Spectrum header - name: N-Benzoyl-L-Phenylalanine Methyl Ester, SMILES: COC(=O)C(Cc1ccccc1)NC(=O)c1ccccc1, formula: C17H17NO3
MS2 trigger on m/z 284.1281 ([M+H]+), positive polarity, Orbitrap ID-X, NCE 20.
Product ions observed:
# abundant, above 30% of base peak
105.033 [C7H5O+]	224.107 [C15H14NO+]
# low abundance, below 5%
252.102 [C16H14NO2+]
